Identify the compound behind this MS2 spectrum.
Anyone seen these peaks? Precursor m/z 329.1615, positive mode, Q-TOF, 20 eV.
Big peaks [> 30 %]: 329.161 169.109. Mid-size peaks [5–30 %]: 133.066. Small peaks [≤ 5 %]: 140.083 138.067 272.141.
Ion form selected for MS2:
[M+H]+
Calculate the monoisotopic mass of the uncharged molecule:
328.1535
Assign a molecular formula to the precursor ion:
C17H21N4O3+
Give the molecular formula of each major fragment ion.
169.109 C7H13N4O+; 133.066 C9H9O+
What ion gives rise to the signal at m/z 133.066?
C9H9O+
Loss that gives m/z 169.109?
C10H8O2
Formula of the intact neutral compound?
C17H20N4O3
RDBE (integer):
10
Substructures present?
amide, benzene ring, piperidine
Structure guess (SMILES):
O=C(Cc1ccc2c(c1)CCO2)N1CCCC(c2nc(=O)[nH][nH]2)C1
